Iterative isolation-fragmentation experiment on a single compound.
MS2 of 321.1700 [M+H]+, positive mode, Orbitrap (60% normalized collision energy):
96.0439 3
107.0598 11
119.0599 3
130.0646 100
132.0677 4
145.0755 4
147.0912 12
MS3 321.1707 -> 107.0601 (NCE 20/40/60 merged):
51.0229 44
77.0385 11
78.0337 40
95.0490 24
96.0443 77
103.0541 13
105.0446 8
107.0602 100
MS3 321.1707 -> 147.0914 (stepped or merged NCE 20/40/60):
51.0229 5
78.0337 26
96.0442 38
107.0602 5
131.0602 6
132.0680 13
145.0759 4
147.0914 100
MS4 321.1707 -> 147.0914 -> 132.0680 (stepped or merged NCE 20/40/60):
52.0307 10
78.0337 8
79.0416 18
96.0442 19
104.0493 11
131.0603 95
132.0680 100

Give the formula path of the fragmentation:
C19H21N4O+ -(C13H14N2O)-> C6H7N2+
C19H21N4O+ -(C10H10N2O)-> C9H11N2+ -(CH3)-> C8H8N2+
formula	C19H20N4O
smiles	O=C(Cn1ccc2ccccc21)NC1CCN(c2ccccn2)C1
